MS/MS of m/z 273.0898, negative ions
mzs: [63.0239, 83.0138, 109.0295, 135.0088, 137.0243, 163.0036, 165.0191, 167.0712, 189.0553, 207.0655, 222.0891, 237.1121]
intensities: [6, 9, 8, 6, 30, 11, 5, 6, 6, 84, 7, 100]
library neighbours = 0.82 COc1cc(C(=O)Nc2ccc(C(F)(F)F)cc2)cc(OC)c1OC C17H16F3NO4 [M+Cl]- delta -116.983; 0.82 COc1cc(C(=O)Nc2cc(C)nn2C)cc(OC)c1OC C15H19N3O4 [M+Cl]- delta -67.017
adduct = [M+Cl]-
formula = C13H18O4
fragments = 237.1121 C13H17O4-; 222.0891 C12H14O4-; 207.0655 C11H11O4-; 189.0553 C11H9O3-; 167.0712 C9H11O3-; 137.0243 C7H5O3-; 135.0088 C7H3O3-; 109.0295 C6H5O2-
class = Organic oxygen compounds > Organooxygen compounds > Carbonyl compounds
np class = Polyketides / Phloroglucinols / Acyl phloroglucinols
smiles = C(CC)C(=O)c1c(OC)cc(O)c(CC)c1O
name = Deoxyphomalone
reported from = Leptosphaeria etheridgei
instrument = Orbitrap ID-X, MSn scans merged into one pseudo-MS2
collision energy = NCE 15/20/40/60 merged
